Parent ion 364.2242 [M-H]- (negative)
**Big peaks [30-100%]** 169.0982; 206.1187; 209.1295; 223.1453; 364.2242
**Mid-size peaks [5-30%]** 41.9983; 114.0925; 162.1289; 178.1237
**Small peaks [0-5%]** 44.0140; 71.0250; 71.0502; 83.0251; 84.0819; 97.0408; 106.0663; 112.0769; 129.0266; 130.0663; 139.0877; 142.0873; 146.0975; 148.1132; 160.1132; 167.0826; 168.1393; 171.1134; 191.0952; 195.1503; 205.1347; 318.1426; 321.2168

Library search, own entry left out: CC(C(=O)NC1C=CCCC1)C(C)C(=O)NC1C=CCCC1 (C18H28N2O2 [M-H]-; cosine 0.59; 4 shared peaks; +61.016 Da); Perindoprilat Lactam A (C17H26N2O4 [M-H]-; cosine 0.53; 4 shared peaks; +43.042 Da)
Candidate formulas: C19H31N3O4 (+0.1 ppm), C19H37ClFNS (-1.2 ppm), C14H32ClN7O2 (+2.4 ppm), C13H32N7O3P (+2.9 ppm), C12H28FN9O3 (+4.3 ppm); 15 CHNOPSFCl formulas within 5 ppm
What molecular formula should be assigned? C19H31N3O4
RDB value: 6
Functional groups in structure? amide; imide; alcohol; urea
SMILES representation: CC1CC(C)(C)CC2(C1)NC(=O)N(CC(=O)NC(C)(CO)C1CC1)C2=O
Instrument: Orbitrap ID-X, MSn scans merged into one pseudo-MS2
Energy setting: stepped or merged NCE 20/40/45/60
